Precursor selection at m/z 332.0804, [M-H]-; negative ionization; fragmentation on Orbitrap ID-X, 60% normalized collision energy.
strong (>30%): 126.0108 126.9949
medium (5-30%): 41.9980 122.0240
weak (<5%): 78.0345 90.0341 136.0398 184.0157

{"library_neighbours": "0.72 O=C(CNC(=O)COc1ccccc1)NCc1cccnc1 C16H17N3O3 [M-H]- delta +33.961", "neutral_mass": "333.0880", "formula": "C16H16ClN3O3", "fragments": "41.9980 CNO-", "diagnostic_ions": "41.9980 = cyanate", "groups": "amide; benzene ring; pyridine; aryl chloride", "smiles": "O=C(COc1ccccc1Cl)NCCNC(=O)c1cccnc1"}
